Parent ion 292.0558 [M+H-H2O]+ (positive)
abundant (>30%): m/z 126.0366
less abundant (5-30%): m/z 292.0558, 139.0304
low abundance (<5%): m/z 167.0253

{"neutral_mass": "309.0590", "formula": "C15H16ClNO2S", "groups": "amide, alcohol, benzene ring, thiophene, aryl chloride", "smiles": "N(CC(O)c1cccs1)C(=O)CCc1cccc(Cl)c1", "instrument": "Orbitrap ID-X", "collision_energy": "NCE 15%"}
